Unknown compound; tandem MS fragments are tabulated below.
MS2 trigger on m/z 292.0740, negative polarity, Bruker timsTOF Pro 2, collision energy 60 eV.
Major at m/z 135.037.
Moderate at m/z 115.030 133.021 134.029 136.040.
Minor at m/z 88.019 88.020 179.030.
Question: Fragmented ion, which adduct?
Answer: [M-H]-
Question: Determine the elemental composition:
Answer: C13H12FN3O4
Question: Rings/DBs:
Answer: 9
Question: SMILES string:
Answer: O=C(O)C1COCCN1C(=O)c1cc(F)cc2[nH]cnc12
